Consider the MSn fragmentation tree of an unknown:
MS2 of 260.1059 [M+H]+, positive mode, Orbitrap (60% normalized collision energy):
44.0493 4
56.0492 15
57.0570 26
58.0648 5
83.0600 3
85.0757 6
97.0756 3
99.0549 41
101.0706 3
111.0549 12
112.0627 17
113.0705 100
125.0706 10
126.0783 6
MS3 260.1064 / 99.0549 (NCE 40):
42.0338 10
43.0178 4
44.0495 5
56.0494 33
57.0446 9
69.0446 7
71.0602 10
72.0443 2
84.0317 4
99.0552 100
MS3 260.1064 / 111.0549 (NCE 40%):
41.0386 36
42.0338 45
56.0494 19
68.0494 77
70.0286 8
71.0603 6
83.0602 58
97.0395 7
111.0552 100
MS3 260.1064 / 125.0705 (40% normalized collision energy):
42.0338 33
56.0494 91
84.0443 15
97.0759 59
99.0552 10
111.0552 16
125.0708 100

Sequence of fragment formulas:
C10H18N3O3S+, minus C6H11NO2S gives C4H7N2O+
C10H18N3O3S+, minus C5H11NO2S gives C5H7N2O+
C10H18N3O3S+, minus C4H9NO2S gives C6H9N2O+
1. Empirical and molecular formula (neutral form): C10H17N3O3S
2. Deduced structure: CN1CC2CN(S(=O)(=O)C3CC3)CCN2C1=O
